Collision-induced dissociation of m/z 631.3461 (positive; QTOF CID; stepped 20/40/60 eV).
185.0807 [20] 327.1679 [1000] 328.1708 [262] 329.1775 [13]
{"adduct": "[2M+Na]+", "formula": "C17H24N2O3", "precursor_ion": "C34H48N4NaO6+"}
